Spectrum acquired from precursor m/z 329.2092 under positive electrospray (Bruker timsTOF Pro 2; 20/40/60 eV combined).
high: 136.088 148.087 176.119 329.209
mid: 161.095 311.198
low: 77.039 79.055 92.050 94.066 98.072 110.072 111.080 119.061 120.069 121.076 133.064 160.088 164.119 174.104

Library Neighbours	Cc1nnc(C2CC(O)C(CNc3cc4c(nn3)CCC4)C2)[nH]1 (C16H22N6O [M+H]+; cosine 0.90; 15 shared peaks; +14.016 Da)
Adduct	[M+H]+
Candidate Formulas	C17H24N6O (+2.3 ppm), C9H28N8O3S (+4.3 ppm), C16H28N2O5 (+6.4 ppm); 25 CHNOPSFCl formulas within 10 ppm
Formula	C17H24N6O
Precursor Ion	C17H25N6O+
Rdbe	9
Groups	alcohol
Smiles	CCc1nnc(C2CC(O)C(CNc3cc4c(nn3)CCC4)C2)[nH]1
